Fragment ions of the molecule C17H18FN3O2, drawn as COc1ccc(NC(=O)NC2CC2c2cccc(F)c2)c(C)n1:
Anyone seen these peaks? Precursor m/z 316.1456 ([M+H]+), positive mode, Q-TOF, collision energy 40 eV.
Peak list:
{105.045, 43} (C6H5N2+)
{122.048, 54} (C6H6N2O+)
{124.064, 59}
{133.040, 105}
{139.087, 25}
{150.043, 393} (C7H6N2O2+)
{165.067, 1000} (C8H9N2O2+)
